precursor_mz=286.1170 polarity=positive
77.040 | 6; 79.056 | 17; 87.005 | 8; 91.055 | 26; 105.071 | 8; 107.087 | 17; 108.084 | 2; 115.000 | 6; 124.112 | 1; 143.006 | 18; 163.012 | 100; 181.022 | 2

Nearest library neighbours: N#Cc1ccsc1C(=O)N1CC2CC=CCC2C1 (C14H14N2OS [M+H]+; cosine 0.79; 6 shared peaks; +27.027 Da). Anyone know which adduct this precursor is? [M+H-H2O]+. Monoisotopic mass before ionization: 303.1195. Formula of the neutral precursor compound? C13H16F3N3O2. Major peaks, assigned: 163.012 C5H2F3N2O+; 143.006 C5HF2N2O+. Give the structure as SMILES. O=C(NCC1(C2(O)CCC2)CC1)c1cc(C(F)(F)F)n[nH]1. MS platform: Bruker timsTOF Pro 2. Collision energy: 40 eV. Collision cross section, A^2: 161.4.
